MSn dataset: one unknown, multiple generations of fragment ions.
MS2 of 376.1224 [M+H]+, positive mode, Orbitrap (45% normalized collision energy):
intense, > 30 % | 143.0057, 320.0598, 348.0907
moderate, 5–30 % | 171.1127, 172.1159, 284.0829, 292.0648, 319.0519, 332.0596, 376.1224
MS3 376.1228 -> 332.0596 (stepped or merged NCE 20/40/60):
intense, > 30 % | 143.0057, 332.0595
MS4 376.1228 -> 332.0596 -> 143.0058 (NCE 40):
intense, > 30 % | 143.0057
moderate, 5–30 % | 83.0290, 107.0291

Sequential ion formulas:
C19H20ClFN3O2+ -(C3H8)-> C16H12ClFN3O2+ -(C9H7N3O2)-> C7H5ClF+
Q: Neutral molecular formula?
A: C19H19ClFN3O2
Q: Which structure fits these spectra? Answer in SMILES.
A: CCOc1cc2ncnc(NCc3c(F)cccc3Cl)c2cc1OCC
